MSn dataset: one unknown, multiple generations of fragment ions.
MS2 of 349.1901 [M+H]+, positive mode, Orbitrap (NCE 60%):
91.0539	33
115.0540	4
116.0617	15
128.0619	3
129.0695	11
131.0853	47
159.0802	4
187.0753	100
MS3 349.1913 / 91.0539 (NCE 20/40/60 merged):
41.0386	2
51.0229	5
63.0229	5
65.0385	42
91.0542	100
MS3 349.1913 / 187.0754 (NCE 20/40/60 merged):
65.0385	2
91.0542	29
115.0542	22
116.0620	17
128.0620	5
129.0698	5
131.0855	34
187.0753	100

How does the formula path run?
C22H25N2O2+, minus C15H18N2O2 gives C7H7+
C22H25N2O2+, minus C10H14N2 gives C12H11O2+
{"formula": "C22H24N2O2", "name": "(3S,4R)-4-phenyl-1-(3,4,7-trimethyl-1-benzofuran-2-carbonyl)pyrrolidin-3-amine", "smiles": "Cc1ccc(C)c2c(C)c(C(=O)N3CC(N)C(c4ccccc4)C3)oc12"}
